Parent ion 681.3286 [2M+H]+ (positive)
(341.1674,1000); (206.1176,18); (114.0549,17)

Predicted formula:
C17H22F2N2O3
Write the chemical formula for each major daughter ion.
341.1674 C17H23F2N2O3+
Deduced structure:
CCN1C(=O)COC(C(=O)NCCC(C)(F)F)C1c1ccccc1
Which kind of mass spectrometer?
Bruker timsTOF Pro 2
Collision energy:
20 eV
Collision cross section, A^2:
258.7
